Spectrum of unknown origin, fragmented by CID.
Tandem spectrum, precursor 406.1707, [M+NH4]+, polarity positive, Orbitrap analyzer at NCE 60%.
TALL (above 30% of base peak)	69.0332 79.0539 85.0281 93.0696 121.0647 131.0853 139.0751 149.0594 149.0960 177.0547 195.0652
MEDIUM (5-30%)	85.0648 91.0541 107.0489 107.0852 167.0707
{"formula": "C17H24O10", "rdbe": "6", "class": "Lipids and lipid-like molecules > Prenol lipids > Terpene glycosides", "name": "Verbenalin", "smiles": "COC(=O)C1=COC(OC2OC(CO)C(O)C(O)C2O)C2C(C)CC(=O)C12", "reported_from": "Verbena officinalis, Verbena hastata, among others"}
